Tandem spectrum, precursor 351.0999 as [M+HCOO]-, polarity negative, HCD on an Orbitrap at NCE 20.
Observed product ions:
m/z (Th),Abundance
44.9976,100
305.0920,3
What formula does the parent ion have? C16H16FN2O6-
Suggest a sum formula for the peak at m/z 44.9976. CHO2-
Assigned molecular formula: C15H15FN2O4
Substructures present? carboxylic acid, aniline nitrogen, benzene ring, pyridine, morpholine, aryl fluoride
What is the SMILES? Cn1cc(C(=O)O)c(=O)c2cc(F)c(N3CCOCC3)cc21
